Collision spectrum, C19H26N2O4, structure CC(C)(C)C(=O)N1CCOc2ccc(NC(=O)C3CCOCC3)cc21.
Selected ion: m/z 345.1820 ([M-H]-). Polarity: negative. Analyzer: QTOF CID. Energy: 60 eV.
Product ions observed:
[
91.031 (5)
120.046 (9) [C7H6NO-]
147.033 (9) [C8H5NO2-]
148.028 (9)
175.015 (100)
175.052 (2) [C9H7N2O2-]
232.097 (3) [C13H14NO3-]
]
CCS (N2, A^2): 188.9
